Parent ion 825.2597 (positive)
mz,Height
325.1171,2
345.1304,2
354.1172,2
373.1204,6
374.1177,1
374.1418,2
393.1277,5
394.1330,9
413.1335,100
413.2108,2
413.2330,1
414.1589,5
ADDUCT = [2M+H]+
FORMULA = C20H15F3N6O
PRECURSOR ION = C40H31F6N12O2+
INSTRUMENT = Bruker timsTOF Pro 2
COLLISION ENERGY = 60 eV
CCS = 286.9
